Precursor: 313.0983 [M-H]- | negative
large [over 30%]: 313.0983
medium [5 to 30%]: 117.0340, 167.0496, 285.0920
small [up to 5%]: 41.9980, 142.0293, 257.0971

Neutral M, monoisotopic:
314.1055
MolecularFormula:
C20H14N2O2
Label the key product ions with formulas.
142.0293 C9H4NO-, 117.0340 C8H5O-
Putative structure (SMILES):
O=C(NN=Cc1cccc2ccccc12)c1cc2ccccc2o1
Which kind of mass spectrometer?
Orbitrap ID-X
Which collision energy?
NCE 20
